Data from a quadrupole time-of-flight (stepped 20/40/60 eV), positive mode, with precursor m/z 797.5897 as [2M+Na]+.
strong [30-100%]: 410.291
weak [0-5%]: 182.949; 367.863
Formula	C22H37N5O
Rdbe	7
